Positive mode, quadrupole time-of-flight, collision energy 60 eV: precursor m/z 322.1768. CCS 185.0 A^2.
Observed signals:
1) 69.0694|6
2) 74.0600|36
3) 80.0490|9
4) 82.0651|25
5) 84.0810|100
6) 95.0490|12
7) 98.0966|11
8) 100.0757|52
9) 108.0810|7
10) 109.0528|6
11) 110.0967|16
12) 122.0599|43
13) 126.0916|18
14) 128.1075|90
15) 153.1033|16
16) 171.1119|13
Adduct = [M+H]+
Formula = C16H23N3O4
Groups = amide; alcohol; methoxy; tertiary amine; benzene ring; piperidine
Smiles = COc1ccc(NC(=O)C(=O)NC2CCN(CCO)CC2)cc1
